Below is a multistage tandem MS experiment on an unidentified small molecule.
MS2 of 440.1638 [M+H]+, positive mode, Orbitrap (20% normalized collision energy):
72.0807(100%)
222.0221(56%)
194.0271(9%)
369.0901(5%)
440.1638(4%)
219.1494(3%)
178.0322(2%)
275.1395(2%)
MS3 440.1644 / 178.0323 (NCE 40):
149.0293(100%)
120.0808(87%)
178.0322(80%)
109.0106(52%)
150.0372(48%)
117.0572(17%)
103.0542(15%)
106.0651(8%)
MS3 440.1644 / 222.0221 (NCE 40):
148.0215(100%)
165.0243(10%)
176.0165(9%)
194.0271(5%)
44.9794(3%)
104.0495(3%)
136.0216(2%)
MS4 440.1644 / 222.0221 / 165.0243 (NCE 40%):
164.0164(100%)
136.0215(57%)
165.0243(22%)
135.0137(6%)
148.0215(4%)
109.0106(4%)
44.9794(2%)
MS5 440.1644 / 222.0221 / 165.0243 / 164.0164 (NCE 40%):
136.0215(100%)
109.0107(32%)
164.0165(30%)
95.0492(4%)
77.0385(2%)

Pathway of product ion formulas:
C23H26N3O4S+, minus C14H18N2O3 gives C9H8NOS+
C23H26N3O4S+, minus C13H18N2O gives C10H8NO3S+, minus C2HO2 gives C8H7NOS+, minus H gives C8H6NOS+
Q: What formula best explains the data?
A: C23H25N3O4S
Q: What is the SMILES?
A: O=C(NC(Cc1ccccc1)C(=O)N1CCCC1)C(O)C(O)c1nc2ccccc2s1
